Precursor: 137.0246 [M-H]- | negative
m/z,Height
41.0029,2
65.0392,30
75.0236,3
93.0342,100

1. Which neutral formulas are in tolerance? C7H6O3 (+1.3 ppm), C5H8F2S (+2.9 ppm)
2. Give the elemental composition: C7H6O3
3. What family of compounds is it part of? Benzoic acids and derivatives
4. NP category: Shikimates and Phenylpropanoids / Phenolic acids (C6-C1) / Simple phenolic acids
5. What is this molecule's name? salicylic acid
6. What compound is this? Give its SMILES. c1ccc(C(=O)O)c(O)c1
7. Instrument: Orbitrap ID-X
8. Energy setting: NCE 60%
